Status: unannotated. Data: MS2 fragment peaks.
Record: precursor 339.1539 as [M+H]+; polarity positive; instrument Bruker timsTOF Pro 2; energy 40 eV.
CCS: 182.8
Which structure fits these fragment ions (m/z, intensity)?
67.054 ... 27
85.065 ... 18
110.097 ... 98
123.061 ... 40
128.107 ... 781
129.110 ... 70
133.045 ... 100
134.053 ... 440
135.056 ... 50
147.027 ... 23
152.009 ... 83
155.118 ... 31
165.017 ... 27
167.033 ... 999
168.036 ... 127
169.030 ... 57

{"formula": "C17H23FN2O2S", "smiles": "CN(CC(=O)NC1CCSc2c(F)cccc21)C1CCCC1O"}
